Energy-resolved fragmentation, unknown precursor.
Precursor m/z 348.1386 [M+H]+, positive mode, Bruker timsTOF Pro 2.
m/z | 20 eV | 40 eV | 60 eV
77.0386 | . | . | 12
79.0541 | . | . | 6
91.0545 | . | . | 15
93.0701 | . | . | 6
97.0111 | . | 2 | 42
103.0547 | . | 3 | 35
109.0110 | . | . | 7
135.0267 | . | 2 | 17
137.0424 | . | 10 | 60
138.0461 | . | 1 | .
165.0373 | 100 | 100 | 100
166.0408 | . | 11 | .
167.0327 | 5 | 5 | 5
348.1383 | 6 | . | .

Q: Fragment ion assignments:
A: 165.0373 C9H9OS+, 137.0424 C8H9S+, 135.0267 C8H7S+, 97.0111 C5H5S+
Q: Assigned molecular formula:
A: C17H21N3O3S
Q: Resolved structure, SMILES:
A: COC1CC(c2nc(C)no2)N(C(=O)c2csc3c2CCCC3)C1
